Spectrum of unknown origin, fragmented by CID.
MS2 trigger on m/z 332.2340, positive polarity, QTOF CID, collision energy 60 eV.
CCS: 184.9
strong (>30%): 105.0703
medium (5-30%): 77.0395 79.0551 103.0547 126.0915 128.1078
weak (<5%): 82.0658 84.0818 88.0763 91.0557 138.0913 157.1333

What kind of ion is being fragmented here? [M+H]+
How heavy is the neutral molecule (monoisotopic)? 331.2260
Annotated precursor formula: C19H30N3O2+
Assign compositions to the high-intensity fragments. 105.0703 C8H9+, 79.0551 C6H7+, 77.0395 C6H5+
Determine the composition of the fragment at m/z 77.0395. C6H5+
Interpret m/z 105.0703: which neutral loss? C11H21N3O2
Do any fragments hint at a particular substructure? 84.0818 = tetrahydropyridinium (piperidine type), 77.0395 = phenyl
Anyone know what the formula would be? C19H29N3O2
RDB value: 7
Does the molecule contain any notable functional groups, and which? tertiary amine, urea, benzene ring, piperidine, morpholine
Structure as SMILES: CCC(NC(=O)N1CCC2OCCN(C)C2C1)c1ccc(C)cc1
